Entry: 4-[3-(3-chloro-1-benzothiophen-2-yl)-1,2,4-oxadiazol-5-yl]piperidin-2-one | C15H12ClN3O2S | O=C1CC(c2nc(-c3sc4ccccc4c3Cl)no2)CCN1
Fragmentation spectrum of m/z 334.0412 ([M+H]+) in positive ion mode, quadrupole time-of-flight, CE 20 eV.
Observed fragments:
1) productMz 98.0605, i 0.21
2) productMz 126.0554, i 1.00
3) productMz 334.0418, i 0.08
CCS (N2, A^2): 177.1
